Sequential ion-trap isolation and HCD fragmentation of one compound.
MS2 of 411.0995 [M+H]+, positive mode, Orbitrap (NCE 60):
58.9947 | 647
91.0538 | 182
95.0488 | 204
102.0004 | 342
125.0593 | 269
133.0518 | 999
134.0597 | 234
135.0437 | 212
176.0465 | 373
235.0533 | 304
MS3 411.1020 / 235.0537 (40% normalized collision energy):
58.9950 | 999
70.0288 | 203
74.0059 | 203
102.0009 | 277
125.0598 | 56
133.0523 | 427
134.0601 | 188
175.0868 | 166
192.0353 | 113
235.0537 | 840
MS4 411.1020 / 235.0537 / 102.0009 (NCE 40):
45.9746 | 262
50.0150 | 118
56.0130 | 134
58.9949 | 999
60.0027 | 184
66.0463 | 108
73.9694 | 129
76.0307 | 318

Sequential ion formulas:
C21H19N2O5S+, minus C10H8O3 gives C11H11N2O2S+
Which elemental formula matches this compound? C21H18N2O5S
Structure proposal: COc1cccc(-c2nnc(SCCOc3ccc4c(C)cc(=O)oc4c3)o2)c1
